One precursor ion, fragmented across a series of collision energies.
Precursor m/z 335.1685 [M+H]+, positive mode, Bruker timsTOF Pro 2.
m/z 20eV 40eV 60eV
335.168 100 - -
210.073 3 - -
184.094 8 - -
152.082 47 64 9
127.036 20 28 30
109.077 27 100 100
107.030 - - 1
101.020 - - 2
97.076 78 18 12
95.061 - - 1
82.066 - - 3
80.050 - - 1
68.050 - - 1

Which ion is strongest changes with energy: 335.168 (C17H21F2N4O+) at the low end, 109.077 (C6H9N2+) at the high end.
Label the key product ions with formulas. 152.082 C7H10N3O+; 127.036 C7H5F2+; 109.077 C6H9N2+; 97.076 C5H9N2+. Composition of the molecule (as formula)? C17H20F2N4O. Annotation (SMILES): Cc1c(CNC(=O)N(Cc2ccc(F)cc2F)C2CC2)cnn1C. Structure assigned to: 1-cyclopropyl-1-[(2,4-difluorophenyl)methyl]-3-[(1,5-dimethyl-1H-pyrazol-4-yl)methyl]urea.
